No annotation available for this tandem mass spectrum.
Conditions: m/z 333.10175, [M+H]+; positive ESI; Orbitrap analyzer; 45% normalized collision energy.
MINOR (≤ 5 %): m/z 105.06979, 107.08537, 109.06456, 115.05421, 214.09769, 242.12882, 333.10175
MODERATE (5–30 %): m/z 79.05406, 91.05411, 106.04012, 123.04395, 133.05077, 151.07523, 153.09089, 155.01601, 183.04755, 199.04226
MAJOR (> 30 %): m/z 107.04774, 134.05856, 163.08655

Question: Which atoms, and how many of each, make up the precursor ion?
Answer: C15H17N4O3S+
Question: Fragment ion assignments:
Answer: 199.04226 C9H11O3S+, 155.01601 C7H7O2S+, 134.05856 C6H6N4+, 133.05077 C6H5N4+, 91.05411 C7H7+
Question: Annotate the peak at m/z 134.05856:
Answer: C6H6N4+
Question: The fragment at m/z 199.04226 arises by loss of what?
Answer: C6H6N4
Question: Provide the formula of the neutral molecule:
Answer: C15H16N4O3S
Question: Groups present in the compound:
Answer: aniline nitrogen; sulfonamide; benzene ring; pyrazole; pyrimidine
Question: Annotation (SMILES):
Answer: CCOc1ccc(S(=O)(=O)Nc2cnc3ccnn3c2)cc1C
